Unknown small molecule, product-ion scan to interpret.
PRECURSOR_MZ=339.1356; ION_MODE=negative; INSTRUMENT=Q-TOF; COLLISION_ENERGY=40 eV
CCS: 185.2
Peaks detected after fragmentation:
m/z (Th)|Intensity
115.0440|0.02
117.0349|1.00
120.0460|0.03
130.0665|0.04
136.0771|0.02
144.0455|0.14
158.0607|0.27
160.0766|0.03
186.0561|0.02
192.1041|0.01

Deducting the [M-H]- adduct from the precursor gives 339.1356 + 1.0073 = 340.1429 Da.
Taking C19H20N2O4 from the 60 candidates at 10 ppm (+1.7 ppm error, RDBE 11).
Can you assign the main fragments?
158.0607 C10H8NO-, loss of C9H11NO3
144.0455 C9H6NO-, loss of C10H13NO3
130.0665 C9H8N-, loss of C10H11NO4
120.0460 C7H6NO-, loss of C12H13NO3
117.0349 C8H5O-, loss of C11H14N2O3
Fragmentation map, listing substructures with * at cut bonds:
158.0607 *c1oc(-c2ccccc2)nc1C
144.0455 *c1nc(-c2ccccc2)oc1*
In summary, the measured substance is c1ccc(-c2nc(C)c(C(=O)N3CC4CCCC4C3C(=O)O)o2)cc1, of composition C19H20N2O4.
Any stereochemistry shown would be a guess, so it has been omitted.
